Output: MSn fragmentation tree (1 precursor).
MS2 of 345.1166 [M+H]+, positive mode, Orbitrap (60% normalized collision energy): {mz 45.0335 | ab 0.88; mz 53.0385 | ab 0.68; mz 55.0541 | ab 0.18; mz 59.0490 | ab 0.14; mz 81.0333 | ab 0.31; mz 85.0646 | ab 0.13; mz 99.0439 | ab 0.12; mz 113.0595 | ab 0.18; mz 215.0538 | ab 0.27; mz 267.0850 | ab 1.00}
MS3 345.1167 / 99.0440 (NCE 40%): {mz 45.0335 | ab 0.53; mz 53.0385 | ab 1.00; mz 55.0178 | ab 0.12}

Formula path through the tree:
C14H16F3N4O3+, minus C9H9F3N4O gives C5H7O2+
- Predicted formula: C14H15F3N4O3
- Structure, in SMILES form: COCC1(C(=O)O)CCN(c2nccn3nc(C(F)(F)F)cc23)C1
